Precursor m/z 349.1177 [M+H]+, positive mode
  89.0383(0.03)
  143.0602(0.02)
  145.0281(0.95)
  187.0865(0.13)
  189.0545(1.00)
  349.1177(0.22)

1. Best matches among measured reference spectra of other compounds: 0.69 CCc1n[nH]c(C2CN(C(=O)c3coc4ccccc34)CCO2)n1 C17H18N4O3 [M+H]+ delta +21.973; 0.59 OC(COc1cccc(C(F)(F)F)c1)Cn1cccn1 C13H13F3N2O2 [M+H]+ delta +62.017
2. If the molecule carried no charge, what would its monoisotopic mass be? 348.1110
3. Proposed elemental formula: C20H16N2O4
4. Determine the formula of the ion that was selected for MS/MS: C20H17N2O4+
5. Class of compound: Organoheterocyclic compounds > Diazanaphthalenes
6. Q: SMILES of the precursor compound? Cc1nc2ccccc2c(=O)n1CCOC(=O)c1cc2ccccc2o1
7. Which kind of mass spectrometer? Orbitrap ID-X
8. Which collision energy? stepped or merged NCE 20/30/60
